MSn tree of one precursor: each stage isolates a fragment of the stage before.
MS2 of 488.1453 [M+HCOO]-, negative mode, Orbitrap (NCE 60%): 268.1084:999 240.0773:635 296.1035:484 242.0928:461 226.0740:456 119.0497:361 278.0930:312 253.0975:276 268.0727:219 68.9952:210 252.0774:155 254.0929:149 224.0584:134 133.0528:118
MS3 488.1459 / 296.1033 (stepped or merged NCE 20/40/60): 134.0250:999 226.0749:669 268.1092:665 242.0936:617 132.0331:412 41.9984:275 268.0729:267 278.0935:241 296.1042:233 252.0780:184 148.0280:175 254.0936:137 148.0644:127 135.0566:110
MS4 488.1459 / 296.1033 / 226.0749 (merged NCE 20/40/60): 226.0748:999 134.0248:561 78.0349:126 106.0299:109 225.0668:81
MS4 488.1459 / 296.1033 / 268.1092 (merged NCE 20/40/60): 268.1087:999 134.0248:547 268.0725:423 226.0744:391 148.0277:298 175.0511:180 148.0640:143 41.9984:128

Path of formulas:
C26H22N3O7-, minus C10H8O4 gives C16H14N3O3-, minus C3H4NO gives C13H10N2O2-
C26H22N3O7-, minus C10H8O4 gives C16H14N3O3-, minus CO gives C15H14N3O2-
- Suggest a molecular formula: C25H21N3O5
- SMILES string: CC1Oc2ccc(NC(=O)c3cccc(NC(=O)C4Cc5ccccc5O4)c3)cc2NC1=O
